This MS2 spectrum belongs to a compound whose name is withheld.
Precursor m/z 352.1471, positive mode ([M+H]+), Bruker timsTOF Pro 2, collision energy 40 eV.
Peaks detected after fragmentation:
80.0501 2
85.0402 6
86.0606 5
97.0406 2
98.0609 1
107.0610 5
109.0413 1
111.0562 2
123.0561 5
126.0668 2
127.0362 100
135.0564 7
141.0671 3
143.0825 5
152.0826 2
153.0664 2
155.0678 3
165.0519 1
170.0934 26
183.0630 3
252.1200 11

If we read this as [M+H]+, the neutral should be 352.1471 - 1.0073 = 351.1398 Da.
Formula: C17H19F2N3O3, +1.1 ppm, RDBE 9 (one of 65 candidates at 10 ppm).
Interpreting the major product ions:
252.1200 C14H16F2NO+, loss of C3H4N2O2
143.0825 C6H11N2O2+, loss of C11H9F2NO
127.0362 C7H5F2+, loss of C10H15N3O3
86.0606 C4H8NO+, loss of C13H12F2N2O2
85.0402 C3H5N2O+, loss of C14H15F2NO2
Likely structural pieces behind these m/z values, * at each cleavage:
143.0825 *COCC(*)Oc1cn[nH]c1
127.0362 *Cc1cc(F)ccc1F
85.0402 *Oc1cn[nH]c1
Answer: 4-(2,5-difluorophenyl)-N-[(3S,4S)-4-(1H-pyrazol-4-yloxy)oxolan-3-yl]butanamide; C17H19F2N3O3; N(C(=O)CCCc1cc(F)ccc1F)C1COCC1Oc1cn[nH]c1
